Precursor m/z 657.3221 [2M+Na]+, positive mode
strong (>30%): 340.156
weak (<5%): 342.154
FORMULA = C15H27NO4S
SMILES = CC(C)C(NC(=O)C1CC12CCS(=O)(=O)CC2)C(C)(C)O
INSTRUMENT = Bruker timsTOF Pro 2
COLLISION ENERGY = 60 eV
CCS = 241.1
